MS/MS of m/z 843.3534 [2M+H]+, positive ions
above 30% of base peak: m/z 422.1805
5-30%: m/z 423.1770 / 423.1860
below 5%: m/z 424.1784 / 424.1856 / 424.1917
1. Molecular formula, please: C20H22F3N5O2
2. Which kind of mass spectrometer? Bruker timsTOF Pro 2
3. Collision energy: 20 eV
4. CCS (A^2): 269.4
